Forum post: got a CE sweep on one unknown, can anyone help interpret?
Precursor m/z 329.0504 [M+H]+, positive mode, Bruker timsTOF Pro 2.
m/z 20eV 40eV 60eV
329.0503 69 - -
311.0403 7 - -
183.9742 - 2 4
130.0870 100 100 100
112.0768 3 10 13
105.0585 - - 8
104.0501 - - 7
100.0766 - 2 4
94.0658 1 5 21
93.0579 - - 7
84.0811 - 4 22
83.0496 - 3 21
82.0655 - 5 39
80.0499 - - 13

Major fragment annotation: 130.0870 C6H12NO2+; 112.0768 C6H10NO+; 94.0658 C6H8N+; 84.0811 C5H10N+; 83.0496 C5H7O+; 82.0655 C5H8N+; 80.0499 C5H6N+. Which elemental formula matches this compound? C13H17BrN2O3. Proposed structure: O=C(CN1CC(O)CC1CO)Nc1ccc(Br)cc1.
